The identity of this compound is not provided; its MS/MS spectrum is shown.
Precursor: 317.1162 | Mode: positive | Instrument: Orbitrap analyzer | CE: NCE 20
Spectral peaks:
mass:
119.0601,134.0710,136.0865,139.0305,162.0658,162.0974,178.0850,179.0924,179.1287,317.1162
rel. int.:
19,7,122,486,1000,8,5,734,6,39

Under [M+H]+, neutral M equals 317.1162 - 1.0073 = 316.1089 Da.
Tolerance 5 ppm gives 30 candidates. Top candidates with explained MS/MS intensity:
C15H17N4O2P 0.0 ppm, 100%
C16H17ClN4O -0.5 ppm, 100%
C11H14F2N6O3 -2.0 ppm, 100%
Fragments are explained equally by C16H17ClN4O and C15H17N4O2P; identified formula C16H17ClN4O (-0.5 ppm, RDBE 10).
Fragment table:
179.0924 C8H11N4O+, loss of C8H7Cl
162.0658 C8H8N3O+, loss of C8H10ClN
139.0305 C8H8Cl+, loss of C8H10N4O
136.0865 C7H10N3+, loss of C9H8ClNO
Putative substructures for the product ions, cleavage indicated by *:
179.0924 *NC(=O)N1CCc2nccnc2C1
162.0658 *C(=O)N1CCc2nccnc2C1
139.0305 *C(C)c1cccc(Cl)c1
136.0865 *N1CCc2nccnc2C1
Verdict: N-[(1R)-1-(3-chlorophenyl)ethyl]-5H,6H,7H,8H-pyrido[3,4-b]pyrazine-6-carboxamide, formula C16H17ClN4O, SMILES CC(NC(=O)N1CCc2nccnc2C1)c1cccc(Cl)c1.
